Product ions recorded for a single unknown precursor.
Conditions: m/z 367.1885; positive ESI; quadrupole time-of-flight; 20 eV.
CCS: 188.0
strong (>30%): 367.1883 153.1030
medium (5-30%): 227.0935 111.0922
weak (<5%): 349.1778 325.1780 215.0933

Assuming [M+H]+, what neutral mass results? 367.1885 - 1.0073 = 366.1812 Da.
59 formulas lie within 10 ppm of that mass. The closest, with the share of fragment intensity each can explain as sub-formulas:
C16H31FN2O2S2 +0.3 ppm, 100%
C19H22N6O2 +2.2 ppm, 100%
C15H27FN2O7 +2.7 ppm, 100%
C19H30N2OS2 +3.5 ppm, 100%
C18H26N2O6 +5.8 ppm, 100%
Candidates C19H22N6O2 and C18H26N2O6 explain the spectrum equally; C19H22N6O2 is correct (+2.2 ppm, RDBE 12).
Explaining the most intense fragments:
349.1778 C19H21N6O+, loss of water (H2O)
325.1780 C17H21N6O+, loss of C2H2O
227.0935 C12H11N4O+, loss of C7H12N2O
153.1030 C8H13N2O+, loss of C11H10N4O
111.0922 C6H11N2+, loss of C13H12N4O2
Assign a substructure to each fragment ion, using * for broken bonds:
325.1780 *NCC1CCC(*)N1Cc1nnc2n(CC)c(=O)c3ccccc3n12
227.0935 *Cc1nnc2n(CC)c(=O)c3ccccc3n12
153.1030 *CN1C2CCC1CC(=O)NC2
Identified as 9-({4-ethyl-5-oxo-4H,5H-[1,2,4]triazolo[4,3-a]quinazolin-1-yl}methyl)-3,9-diazabicyclo[4.2.1]nonan-4-one (C19H22N6O2); SMILES: CCn1c(=O)c2ccccc2n2c(CN3C4CCC3CC(=O)NC4)nnc12
